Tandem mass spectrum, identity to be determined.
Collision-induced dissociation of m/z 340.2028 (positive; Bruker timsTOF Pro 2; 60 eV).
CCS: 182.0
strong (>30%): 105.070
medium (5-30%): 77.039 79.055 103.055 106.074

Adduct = [M+H]+
Formula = C20H25N3O2
Smiles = CNCC1CCN(C(=O)c2cccn(Cc3cccc(C)c3)c2=O)C1
